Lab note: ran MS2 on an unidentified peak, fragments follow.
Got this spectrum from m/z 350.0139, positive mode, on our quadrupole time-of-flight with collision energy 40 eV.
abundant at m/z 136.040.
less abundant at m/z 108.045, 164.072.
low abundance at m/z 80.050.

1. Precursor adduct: [M+H]+
2. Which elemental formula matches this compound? C14H12BrN3O3
3. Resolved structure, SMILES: CCOc1nc(C)ccc1-c1nc(-c2ccc(Br)o2)no1
4. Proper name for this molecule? 3-[3-(5-bromofuran-2-yl)-1,2,4-oxadiazol-5-yl]-2-ethoxy-6-methylpyridine
